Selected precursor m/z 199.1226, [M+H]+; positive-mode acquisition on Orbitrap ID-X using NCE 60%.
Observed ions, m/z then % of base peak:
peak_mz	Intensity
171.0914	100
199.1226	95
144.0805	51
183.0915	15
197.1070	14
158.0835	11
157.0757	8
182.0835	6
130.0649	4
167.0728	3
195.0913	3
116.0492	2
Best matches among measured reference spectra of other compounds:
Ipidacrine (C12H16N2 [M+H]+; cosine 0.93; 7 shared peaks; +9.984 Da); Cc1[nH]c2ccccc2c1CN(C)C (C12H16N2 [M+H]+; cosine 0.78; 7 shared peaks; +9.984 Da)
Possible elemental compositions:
C13H14N2 (-1.9 ppm)
Formula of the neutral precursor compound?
C13H14N2
Elemental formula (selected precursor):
C13H15N2+
Product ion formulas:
183.0915 C12H11N2+, 182.0835 C12H10N2+, 171.0914 C11H11N2+, 158.0835 C10H10N2+, 157.0757 C10H9N2+
Neutral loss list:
C2H4 (ethylene) to 171.0914
Which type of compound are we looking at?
Quinolines and derivatives / Benzoquinolines
Canonical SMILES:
c12nc3ccccc3c(N)c1CCCC2
Name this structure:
Tacrine
